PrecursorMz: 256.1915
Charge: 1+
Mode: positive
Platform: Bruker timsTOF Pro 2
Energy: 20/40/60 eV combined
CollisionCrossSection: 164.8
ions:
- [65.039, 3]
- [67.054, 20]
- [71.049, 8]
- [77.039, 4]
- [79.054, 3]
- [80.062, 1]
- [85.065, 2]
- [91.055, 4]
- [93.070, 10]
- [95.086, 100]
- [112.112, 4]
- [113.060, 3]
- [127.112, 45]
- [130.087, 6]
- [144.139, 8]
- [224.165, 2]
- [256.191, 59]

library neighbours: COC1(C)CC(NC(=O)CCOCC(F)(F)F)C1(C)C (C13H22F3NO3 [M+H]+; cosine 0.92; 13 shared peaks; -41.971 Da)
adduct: [M+H]+
candidate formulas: C14H25NO3 (+3.1 ppm), C12H22FN5 (-6.7 ppm), C7H22FN7O2 (+9.1 ppm)
formula: C14H25NO3
precursor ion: C14H26NO3+
fragments: 144.139 C8H18NO+; 127.112 C8H15O+; 95.086 C7H11+; 93.070 C7H9+; 67.054 C5H7+
groups: amide; methoxy
smiles: COC1(C)CC(NC(=O)CC2CCCO2)C1(C)C
